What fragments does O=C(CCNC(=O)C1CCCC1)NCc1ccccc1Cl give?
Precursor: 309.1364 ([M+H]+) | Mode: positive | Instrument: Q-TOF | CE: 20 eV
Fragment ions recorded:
# > 30 %
168.102 [C9H14NO2+]
# 5–30 %
309.137 [C16H22ClN2O2+]	213.079 [C10H14ClN2O+]	196.053 [C10H11ClNO+]	126.091 [C7H12NO+]	97.065 [C6H9O+]
# ≤ 5 %
69.070 [C5H9+]
